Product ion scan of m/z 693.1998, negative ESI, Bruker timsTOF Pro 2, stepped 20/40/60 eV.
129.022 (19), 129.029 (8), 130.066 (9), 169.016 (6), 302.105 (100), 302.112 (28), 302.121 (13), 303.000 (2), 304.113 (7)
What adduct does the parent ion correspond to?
[2M-H]-
Exact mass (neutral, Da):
347.1037
Based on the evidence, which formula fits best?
C17H18ClN3O3
What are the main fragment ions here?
130.066 C9H8N-; 129.022 C5H6ClN2-
Groups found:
carboxylic acid, amide, benzene ring, pyrazole, aryl chloride
Annotated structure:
C1CN(C(=O)Cn2nc(C)c(Cl)c2C)C(C(=O)O)c2ccccc21
Give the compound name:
2-[2-(4-chloro-3,5-dimethyl-1H-pyrazol-1-yl)acetyl]-1,2,3,4-tetrahydroisoquinoline-1-carboxylic acid
